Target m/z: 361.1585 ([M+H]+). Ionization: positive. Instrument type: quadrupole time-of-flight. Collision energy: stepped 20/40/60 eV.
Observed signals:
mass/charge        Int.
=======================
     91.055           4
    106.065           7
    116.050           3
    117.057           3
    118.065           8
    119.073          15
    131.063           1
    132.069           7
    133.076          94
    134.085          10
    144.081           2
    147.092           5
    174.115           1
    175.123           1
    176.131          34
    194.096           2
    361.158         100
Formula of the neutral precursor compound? C19H24N2O3S
Predicted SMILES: CCCN1Cc2cccc(NS(=O)(=O)c3cccc(COC)c3)c2C1
